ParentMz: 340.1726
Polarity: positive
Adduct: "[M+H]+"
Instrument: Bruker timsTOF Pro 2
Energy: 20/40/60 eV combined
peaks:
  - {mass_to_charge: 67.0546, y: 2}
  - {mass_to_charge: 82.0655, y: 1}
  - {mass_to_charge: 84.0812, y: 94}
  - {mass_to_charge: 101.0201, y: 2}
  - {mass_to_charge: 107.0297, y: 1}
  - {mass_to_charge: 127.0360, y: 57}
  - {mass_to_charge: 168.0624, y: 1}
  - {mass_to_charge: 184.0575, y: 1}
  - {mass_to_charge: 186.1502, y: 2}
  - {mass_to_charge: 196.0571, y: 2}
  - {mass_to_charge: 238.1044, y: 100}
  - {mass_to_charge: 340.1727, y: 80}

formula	C18H23F2NO3
smiles	O=C(Cc1ccc(F)c(F)c1)N1CCC(OCC2CCOC2)CC1
